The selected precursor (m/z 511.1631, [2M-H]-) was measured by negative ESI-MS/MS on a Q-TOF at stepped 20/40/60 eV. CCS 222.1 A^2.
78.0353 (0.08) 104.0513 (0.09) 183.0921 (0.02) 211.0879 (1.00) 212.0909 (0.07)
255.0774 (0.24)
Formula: C14H12N2O3
Smiles: O=C(NC(C(=O)O)c1ccccc1)c1ccncc1
